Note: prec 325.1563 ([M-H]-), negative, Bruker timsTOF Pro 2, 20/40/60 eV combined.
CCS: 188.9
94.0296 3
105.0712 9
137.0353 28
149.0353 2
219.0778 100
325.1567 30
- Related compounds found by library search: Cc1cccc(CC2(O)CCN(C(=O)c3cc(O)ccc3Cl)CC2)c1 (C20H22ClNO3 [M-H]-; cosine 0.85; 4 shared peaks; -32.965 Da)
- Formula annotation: C19H22N2O3
- Peak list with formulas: 219.0778 C11H11N2O3-; 137.0353 C6H5N2O2-; 105.0712 C8H9-; 94.0296 C5H4NO-
- Title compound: 4-{4-hydroxy-4-[(3-methylphenyl)methyl]piperidine-1-carbonyl}-1,2-dihydropyridin-2-one
- Annotated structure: Cc1cccc(CC2(O)CCN(C(=O)c3cc[nH]c(=O)c3)CC2)c1
